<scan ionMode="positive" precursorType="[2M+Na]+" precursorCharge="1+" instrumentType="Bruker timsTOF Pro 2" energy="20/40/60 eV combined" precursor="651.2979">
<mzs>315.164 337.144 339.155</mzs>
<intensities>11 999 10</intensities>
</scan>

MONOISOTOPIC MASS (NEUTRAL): 314.1543
Chemical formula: C17H19FN4O
